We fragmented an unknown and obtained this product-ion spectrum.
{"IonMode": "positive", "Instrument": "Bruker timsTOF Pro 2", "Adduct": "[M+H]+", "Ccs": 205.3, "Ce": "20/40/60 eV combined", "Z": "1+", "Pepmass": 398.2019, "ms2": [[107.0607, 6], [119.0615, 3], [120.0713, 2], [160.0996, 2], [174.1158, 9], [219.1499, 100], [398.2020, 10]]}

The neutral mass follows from [M+H]+ as 398.2019 - 1.0073 = 397.1946 Da.
Accurate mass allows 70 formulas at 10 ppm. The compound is C21H27N5OS (+2.5 ppm, 11 rings plus double bonds).
MS2 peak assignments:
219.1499 C13H19N2O+, loss of C8H9N3S
174.1158 C11H14N2+, loss of C10H14N3OS
119.0615 C7H7N2+, loss of C14H21N3OS
107.0607 C6H7N2+, loss of C15H21N3OS
Final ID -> CCc1cc2c(NCc3ccc(N4CCCCC4CCO)nc3)ncnc2s1 | C21H27N5OS
